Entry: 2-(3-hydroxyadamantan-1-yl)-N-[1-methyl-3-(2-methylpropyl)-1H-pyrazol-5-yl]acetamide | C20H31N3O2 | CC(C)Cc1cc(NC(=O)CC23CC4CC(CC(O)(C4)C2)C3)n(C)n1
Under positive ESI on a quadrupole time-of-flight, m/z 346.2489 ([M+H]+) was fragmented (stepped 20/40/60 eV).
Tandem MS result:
346.250	100	C20H32N3O2+
154.134	89	C8H16N3+
98.072	15	C4H8N3+
111.080	8	C7H11O+
93.070	5	C7H9+
151.112	5	C10H15O+
328.239	5	C20H30N3O+
180.114	3	C9H14N3O+
95.050	3	C6H7O+
96.056	3	C4H6N3+
107.086	2	C8H11+
CCS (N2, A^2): 194.1
